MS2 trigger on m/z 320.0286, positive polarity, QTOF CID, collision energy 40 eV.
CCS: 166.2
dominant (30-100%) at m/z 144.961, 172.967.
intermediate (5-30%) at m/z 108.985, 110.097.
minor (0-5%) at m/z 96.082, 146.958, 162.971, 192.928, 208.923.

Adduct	[M+H-H2O]+
Formula	C13H17Cl2NO3S
Smiles	CC(C)(O)C1CCCN1S(=O)(=O)c1ccc(Cl)c(Cl)c1
